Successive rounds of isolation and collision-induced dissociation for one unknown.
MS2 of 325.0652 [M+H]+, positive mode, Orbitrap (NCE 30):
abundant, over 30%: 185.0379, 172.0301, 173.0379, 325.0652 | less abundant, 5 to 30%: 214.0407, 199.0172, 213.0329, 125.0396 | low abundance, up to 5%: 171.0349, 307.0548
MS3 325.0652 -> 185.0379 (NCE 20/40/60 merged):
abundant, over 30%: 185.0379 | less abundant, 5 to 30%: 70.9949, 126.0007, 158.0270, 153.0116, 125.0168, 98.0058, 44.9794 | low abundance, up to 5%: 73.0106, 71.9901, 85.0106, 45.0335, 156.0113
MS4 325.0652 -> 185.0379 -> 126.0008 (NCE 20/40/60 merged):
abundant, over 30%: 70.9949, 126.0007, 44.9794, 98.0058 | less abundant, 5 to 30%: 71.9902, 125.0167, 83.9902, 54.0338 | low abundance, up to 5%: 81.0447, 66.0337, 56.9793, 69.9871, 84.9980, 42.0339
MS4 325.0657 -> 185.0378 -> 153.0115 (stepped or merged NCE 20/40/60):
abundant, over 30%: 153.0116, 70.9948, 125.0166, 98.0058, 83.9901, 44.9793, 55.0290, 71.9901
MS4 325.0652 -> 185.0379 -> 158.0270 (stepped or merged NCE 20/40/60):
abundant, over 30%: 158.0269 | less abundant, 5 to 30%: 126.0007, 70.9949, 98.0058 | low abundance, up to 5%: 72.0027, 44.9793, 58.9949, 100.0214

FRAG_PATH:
C14H14FN2O4S+ -(C7H5FO2)-> C7H9N2O2S+ -(C2H5NO)-> C5H4NOS+
C14H14FN2O4S+ -(C7H5FO2)-> C7H9N2O2S+ -(CH4O)-> C6H5N2OS+
C14H14FN2O4S+ -(C7H5FO2)-> C7H9N2O2S+ -(CHN)-> C6H8NO2S+
formula	C14H13FN2O4S
smiles	O(CC(=O)Nc1nc(C)c(C(=O)OC)s1)c1ccccc1F
name	methyl 2-{[(2-fluorophenoxy)acetyl]amino}-4-methyl-1,3-thiazole-5-carboxylate
